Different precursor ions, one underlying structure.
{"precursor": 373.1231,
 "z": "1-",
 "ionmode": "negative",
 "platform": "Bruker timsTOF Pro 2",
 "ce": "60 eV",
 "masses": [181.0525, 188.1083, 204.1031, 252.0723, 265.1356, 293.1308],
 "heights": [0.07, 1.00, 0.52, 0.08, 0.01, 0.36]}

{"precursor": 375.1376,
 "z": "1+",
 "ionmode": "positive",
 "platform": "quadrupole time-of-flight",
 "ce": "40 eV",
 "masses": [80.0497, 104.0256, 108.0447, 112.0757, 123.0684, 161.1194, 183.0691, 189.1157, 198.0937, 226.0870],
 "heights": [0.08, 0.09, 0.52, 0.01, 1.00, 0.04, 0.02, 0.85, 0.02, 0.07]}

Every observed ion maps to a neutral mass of 374.1304 from 373.1231 as [M-H]-, 374.1303 from 375.1376 as [M+H]+.
Q: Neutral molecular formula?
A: C19H22N2O4S
Q: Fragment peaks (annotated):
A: from the [M+H]+ precursor, 189.1157 C12H15NO+, 123.0684 C7H9NO+, 108.0447 C6H6NO+, 104.0256 C7H4O+, 80.0497 C5H6N+
Q: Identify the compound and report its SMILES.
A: COc1ccccc1NS(=O)(=O)c1ccc(C(=O)N2CCCCC2)cc1
